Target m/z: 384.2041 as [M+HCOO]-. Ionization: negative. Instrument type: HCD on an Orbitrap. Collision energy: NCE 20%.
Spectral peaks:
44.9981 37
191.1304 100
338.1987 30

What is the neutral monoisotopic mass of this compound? 339.2059
Molecular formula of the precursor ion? C20H26N5O3-
MS2 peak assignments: 338.1987 C19H24N5O-; 191.1304 C10H15N4-
Label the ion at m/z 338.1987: C19H24N5O-
What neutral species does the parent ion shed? CH2O2 (formic acid from the adduct) to 338.1987
Provide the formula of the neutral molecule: C19H25N5O
Total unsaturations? 10
Substructure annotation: urea, benzene ring, piperidine, pyrimidine
Structure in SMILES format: c1(C)ccc(NC(=O)N2CCC(Nc3cc(C)ncn3)CC2)cc1C
